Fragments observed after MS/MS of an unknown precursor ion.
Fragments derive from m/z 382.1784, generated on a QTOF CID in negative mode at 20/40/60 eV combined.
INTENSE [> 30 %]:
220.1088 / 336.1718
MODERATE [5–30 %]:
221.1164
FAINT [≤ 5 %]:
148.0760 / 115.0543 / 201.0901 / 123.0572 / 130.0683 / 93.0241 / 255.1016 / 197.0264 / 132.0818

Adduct [M+HCOO]- -> M = 382.1784 - 44.9982 = 337.1802 Da
Taking C20H23N3O2 from the 29 candidates at 10 ppm (+3.5 ppm error, RDBE 11).
MS2 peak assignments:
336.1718 C20H22N3O2-, loss of formic acid from the adduct (CH2O2)
220.1088 C11H14N3O2-, loss of C10H10O2
148.0760 C9H10NO-, loss of C12H14N2O3
The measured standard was 1-{[2-(cyclopropylmethoxy)pyridin-4-yl]methyl}-3-(2,3-dihydro-1H-inden-2-yl)urea (C20H23N3O2), SMILES O=C(NCc1ccnc(OCC2CC2)c1)NC1Cc2ccccc2C1.
